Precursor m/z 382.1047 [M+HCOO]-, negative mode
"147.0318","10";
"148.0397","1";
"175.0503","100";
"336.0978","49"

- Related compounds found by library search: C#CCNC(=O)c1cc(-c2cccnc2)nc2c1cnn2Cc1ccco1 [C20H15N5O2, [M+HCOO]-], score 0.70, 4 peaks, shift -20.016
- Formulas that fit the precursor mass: C18H15N3O4 (+0.7 ppm), C10H19N5O6S (+2.6 ppm), C19H11N7 (-3.3 ppm), C8H21F2N5O3S2 (+3.3 ppm); 31 CHNOPSFCl formulas within 5 ppm
- Formula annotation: C18H15N3O4
- What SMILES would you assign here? C(C(=O)Nc1cccc(C(C)=O)c1)n1nc(-c2ccco2)ccc1=O
- Instrument: Orbitrap ID-X
- CE: 20% (normalized)
